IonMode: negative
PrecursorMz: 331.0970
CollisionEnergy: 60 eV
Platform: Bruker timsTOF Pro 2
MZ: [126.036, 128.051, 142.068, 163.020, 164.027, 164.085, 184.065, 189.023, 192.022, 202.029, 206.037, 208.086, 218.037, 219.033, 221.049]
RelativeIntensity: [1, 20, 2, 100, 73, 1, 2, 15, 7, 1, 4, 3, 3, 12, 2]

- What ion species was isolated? [M-H]-
- Predicted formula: C16H17ClN4O2
- Annotated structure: Cc1cc(Cl)cc2cc(C(=O)N3CC(N4CCNC4=O)C3)[nH]c12
